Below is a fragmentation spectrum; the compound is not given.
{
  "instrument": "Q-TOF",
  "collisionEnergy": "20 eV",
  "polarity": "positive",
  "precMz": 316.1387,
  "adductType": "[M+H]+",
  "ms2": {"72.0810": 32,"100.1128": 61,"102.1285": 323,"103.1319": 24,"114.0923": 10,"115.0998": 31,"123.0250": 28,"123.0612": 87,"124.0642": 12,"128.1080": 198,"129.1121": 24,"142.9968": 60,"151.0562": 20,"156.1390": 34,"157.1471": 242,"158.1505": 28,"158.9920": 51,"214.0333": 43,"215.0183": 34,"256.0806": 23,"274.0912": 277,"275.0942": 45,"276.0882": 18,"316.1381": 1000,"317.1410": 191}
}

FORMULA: C15H22FNO3S
SMILES: CCCN(CCC)C(=O)C(C)S(=O)(=O)c1ccc(F)cc1
NAME: 2-(4-fluorobenzenesulfonyl)-N,N-dipropylpropanamide
